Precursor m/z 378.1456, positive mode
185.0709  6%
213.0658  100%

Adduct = [M+H]+
Neutral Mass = 377.1376
Candidate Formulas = C11H23ClF3N7S (+1.8 ppm), C21H19N3O4 (+2.0 ppm), C19H24FN3S2 (-3.3 ppm), C13H23N5O6S (+3.8 ppm); 51 CHNOPSFCl formulas within 5 ppm
Formula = C21H19N3O4
Fragments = 213.0658 C12H9N2O2+, 185.0709 C11H9N2O+
Smiles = C(C(=O)NC(Cc1ccccc1)C(=O)O)n1nc(-c2ccccc2)ccc1=O
Instrument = Orbitrap ID-X
Collision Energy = 15% (normalized)
